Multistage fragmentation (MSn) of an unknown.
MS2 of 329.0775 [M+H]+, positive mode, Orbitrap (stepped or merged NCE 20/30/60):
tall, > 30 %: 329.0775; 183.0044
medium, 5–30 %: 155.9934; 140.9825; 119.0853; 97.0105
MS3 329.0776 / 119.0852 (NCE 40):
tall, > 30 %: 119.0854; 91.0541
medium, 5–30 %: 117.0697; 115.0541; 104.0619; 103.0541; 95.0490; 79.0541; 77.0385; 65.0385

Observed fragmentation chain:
C17H17N2OS2+, minus C8H6N2OS2 gives C9H11+
Question: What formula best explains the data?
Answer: C17H16N2OS2
Question: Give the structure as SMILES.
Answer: Cc1ccc(CC(=O)Nc2nc(-c3cccs3)cs2)c(C)c1
